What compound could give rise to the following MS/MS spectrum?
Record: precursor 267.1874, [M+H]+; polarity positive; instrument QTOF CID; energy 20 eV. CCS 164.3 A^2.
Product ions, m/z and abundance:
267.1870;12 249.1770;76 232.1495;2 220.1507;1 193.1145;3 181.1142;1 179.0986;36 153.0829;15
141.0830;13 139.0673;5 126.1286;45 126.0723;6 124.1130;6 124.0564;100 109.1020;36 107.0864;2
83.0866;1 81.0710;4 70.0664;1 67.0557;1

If [M+H]+ is correct, the neutral compound is 267.1874 - 1.0073 = 266.1801 Da.
Even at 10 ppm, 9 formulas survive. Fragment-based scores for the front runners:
C15H23FN2O +2.6 ppm, 99%
C8H20F2N8 +8.4 ppm, 37%
C10H26N4O2S +9.3 ppm, 80%
Peak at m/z 141.0830: consistent with C7H10FN2+ from C15H23FN2O, impossible for C10H26N4O2S.
Fragment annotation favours C15H23FN2O, with a +2.6 ppm error and RDBE of 5.
Major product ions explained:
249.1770 C15H22FN2+, loss of water (H2O)
179.0986 C10H12FN2+, loss of C5H12O
126.1286 C8H16N+, loss of C7H8FNO
124.0564 C7H7FN+, loss of C8H17NO
109.1020 C8H13+, loss of C7H11FN2O
Fragment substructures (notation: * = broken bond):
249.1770 *C(C(C)C)C1(CNC(C)c2cncc(F)c2)CC1
179.0986 *C(NCC1(*)CC1)c1cncc(F)c1
126.1286 *NCC1(C(*)C(C)C)CC1
124.0564 *C(C)c1cncc(F)c1
Pretty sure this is CC(C)C(O)C1(CNC(C)c2cncc(F)c2)CC1 - formula checks out as C15H23FN2O.
